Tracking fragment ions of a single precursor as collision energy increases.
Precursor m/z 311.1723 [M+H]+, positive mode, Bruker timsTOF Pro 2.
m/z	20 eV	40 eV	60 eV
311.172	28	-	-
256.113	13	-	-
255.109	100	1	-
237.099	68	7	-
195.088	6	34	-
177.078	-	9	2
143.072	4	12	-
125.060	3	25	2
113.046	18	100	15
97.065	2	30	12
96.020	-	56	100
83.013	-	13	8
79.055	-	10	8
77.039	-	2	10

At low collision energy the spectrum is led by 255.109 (C10H15N4O4+); at high energy, 96.020 (C3H2N3O+) takes over.
1. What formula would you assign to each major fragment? 255.109 C10H15N4O4+, 237.099 C10H13N4O3+, 195.088 C8H11N4O2+, 143.072 C7H11O3+, 125.060 C7H9O2+, 113.046 C3H5N4O+, 97.065 C6H9O+, 96.020 C3H2N3O+
2. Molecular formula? C14H22N4O4
3. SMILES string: CC(C)(C)n1cnc(C(=O)NC2(CC(=O)O)CCCOC2)n1
